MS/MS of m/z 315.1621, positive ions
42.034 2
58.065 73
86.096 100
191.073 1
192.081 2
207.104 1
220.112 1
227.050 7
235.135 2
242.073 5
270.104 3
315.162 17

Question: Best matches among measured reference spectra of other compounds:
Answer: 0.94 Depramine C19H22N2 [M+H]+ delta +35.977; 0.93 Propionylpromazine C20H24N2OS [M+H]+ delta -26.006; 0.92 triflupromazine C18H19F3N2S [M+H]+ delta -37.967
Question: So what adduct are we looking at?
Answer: [M+H]+
Question: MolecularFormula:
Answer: C19H23ClN2
Question: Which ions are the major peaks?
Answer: 227.050 C14H10ClN+; 86.096 C5H12N+; 58.065 C3H8N+
Question: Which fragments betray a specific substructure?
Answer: 58.065 = dimethyliminium
Question: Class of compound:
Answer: Dibenzazepines
Question: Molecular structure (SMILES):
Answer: CN(C)CCCN1c2ccccc2CCc2ccc(Cl)cc21
Question: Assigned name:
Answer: clomipramine
Question: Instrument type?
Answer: Orbitrap ID-X, MSn scans merged into one pseudo-MS2
Question: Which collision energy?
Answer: NCE 20/30/40/60 merged
